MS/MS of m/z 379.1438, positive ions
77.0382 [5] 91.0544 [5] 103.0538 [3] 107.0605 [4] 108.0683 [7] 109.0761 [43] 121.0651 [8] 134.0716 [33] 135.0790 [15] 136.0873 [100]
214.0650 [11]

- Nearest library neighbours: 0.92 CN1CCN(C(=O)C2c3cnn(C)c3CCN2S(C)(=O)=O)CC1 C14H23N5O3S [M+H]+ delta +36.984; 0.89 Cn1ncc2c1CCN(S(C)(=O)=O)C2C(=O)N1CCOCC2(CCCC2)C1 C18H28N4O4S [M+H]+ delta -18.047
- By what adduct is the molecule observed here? [M+H]+
- Formulas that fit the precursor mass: C17H22N4O4S (+0.9 ppm), C13H29F2N2O2PS2 (-2.9 ppm), C19H26Cl2F2O (+9.6 ppm), C22H22N2O2S (-9.7 ppm); 120 CHNOPSFCl formulas within 10 ppm
- Give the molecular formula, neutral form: C17H22N4O4S
- Major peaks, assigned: 136.0873 C7H10N3+; 134.0716 C7H8N3+; 121.0651 C8H9O+; 109.0761 C6H9N2+; 108.0683 C6H8N2+; 107.0605 C6H7N2+; 91.0544 C7H7+; 77.0382 C6H5+
- SMILES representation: Cn1ncc2c1CCN(S(C)(=O)=O)C2C(=O)NCCc1cccc(O)c1
- Which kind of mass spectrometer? Bruker timsTOF Pro 2
- Collision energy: 60 eV
- Collision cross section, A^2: 178.4
